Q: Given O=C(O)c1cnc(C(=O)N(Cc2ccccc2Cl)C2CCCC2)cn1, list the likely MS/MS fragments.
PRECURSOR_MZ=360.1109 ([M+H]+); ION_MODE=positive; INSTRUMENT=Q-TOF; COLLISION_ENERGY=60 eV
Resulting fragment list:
High (> 30 %) | 125.0156 [C7H6Cl+]
Mid (5–30 %) | 99.0001 89.0390 [C7H5+]
Low (≤ 5 %) | 90.0467 [C7H6+]
Ion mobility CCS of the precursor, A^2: 177.1
